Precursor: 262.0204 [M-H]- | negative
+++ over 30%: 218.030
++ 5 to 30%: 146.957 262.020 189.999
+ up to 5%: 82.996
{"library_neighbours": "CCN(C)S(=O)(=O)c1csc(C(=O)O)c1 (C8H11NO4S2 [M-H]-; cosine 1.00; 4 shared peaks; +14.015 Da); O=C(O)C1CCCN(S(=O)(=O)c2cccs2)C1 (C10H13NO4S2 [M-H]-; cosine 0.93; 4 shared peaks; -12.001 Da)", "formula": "C9H13NO4S2", "groups": "carboxylic acid, sulfonamide, thiophene", "smiles": "CCN(CC)S(=O)(=O)c1csc(C(=O)O)c1", "instrument": "Orbitrap ID-X", "collision_energy": "NCE 20"}
